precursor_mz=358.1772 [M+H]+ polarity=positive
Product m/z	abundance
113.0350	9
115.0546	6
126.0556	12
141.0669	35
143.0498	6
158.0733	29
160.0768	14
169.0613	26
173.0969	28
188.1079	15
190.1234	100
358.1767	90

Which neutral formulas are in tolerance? C14H26F3N3O2S (+0.4 ppm), C19H23N3O4 (+3.0 ppm), C11H28ClN7O2S (-4.1 ppm), C13H28FN3O5S (-9.6 ppm); 53 CHNOPSFCl formulas within 10 ppm. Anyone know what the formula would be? C19H23N3O4. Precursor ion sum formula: C19H24N3O4+. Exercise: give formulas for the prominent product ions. 190.1234 C12H16NO+; 188.1079 C12H14NO+; 173.0969 C12H13O+; 169.0613 C7H9N2O3+; 160.0768 C10H10NO+; 141.0669 C6H9N2O2+; 126.0556 C6H8NO2+; 113.0350 C4H5N2O2+. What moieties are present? amide, imide, methoxy, urea, benzene ring. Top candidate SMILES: COc1ccc2c(c1)C1(CC1)CN(C(=O)CCCN1C(=O)CNC1=O)C2. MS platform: Bruker timsTOF Pro 2. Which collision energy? stepped 20/40/60 eV. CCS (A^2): 188.6.
